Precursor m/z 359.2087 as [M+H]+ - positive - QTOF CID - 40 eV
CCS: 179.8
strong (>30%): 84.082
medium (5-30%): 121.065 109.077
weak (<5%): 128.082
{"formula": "C19H26N4O3", "rdbe": "9", "smiles": "COc1ccc(CC(=O)N2CCCCC2c2nnc(CN(C)C)o2)cc1"}
